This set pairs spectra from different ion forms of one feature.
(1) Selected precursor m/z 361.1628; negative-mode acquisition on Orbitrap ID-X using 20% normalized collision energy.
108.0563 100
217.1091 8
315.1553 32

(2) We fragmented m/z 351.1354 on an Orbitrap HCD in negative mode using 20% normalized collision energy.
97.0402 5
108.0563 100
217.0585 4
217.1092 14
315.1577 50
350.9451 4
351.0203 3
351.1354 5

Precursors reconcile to 316.1646 from 361.1628 as [M+HCOO]-, 316.1660 from 351.1354 as [M+Cl]-.
1. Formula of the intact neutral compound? C15H20N6O2
2. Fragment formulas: from the [M+HCOO]- precursor, 217.1091 C11H13N4O-; 108.0563 C5H6N3-
3. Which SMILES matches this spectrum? c1nc(C)ncc1NC(=O)NC1CCCC1Oc1cnn(C)c1
